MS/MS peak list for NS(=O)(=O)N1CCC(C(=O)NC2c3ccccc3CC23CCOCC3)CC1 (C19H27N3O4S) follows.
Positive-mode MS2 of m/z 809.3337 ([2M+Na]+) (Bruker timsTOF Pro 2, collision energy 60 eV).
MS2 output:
143.0891 / 2; 159.0839 / 2; 416.1614 / 100 C19H27N3NaO4S+
